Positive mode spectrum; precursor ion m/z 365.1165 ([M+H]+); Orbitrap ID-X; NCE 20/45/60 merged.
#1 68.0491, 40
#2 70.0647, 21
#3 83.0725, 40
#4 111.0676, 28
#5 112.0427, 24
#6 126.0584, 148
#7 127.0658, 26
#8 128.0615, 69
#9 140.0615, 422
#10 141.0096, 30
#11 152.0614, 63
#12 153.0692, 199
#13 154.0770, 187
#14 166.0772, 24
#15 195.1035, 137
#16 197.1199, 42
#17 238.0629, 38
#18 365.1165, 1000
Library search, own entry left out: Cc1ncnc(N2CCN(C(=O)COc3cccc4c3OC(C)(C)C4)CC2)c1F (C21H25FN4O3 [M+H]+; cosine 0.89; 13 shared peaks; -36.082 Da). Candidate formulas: C12H18ClF5N4O (+0.8 ppm), C12H27Cl2N2O4P (+1.9 ppm), C17H18ClFN4O2 (-2.8 ppm), C8H20ClF2N8O2P (-3.1 ppm), C12H15F3N6O4 (-4.0 ppm); 65 CHNOPSFCl formulas within 5 ppm. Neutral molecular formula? C17H18ClFN4O2. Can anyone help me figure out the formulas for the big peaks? 197.1199 C9H14FN4+; 195.1035 C9H12FN4+; 154.0770 C7H9FN3+; 152.0614 C7H7FN3+; 140.0615 C6H7FN3+; 128.0615 C5H7FN3+; 83.0725 C5H9N+; 68.0491 C4H6N+. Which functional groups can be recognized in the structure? amide; benzene ring; piperazine; pyrimidine; aryl fluoride; aryl chloride. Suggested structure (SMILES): Cc1ncnc(N2CCN(C(=O)COc3cccc(Cl)c3)CC2)c1F.
